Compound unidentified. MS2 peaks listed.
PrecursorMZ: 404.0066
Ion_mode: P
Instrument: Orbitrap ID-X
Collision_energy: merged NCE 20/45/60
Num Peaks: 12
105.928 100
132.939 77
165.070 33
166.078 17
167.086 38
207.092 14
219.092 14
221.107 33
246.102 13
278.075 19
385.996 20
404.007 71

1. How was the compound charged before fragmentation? [M+H]+
2. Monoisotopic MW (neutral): 402.9990
3. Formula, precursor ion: C17H15BrN3O2S+
4. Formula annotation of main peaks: 385.996 C17H13BrN3OS+; 167.086 C13H11+; 165.070 C13H9+
5. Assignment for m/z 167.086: C13H11+
6. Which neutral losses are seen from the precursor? H2O (water) to 385.996
7. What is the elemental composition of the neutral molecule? C17H14BrN3O2S
8. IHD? 12
9. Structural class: Triazoles
10. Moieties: carboxylic acid; thioether; benzene ring; aryl bromide
11. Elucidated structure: O=C(O)CSc1nnc(Br)n1-c1ccc(C2CC2)c2ccccc12
12. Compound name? Lesinurad
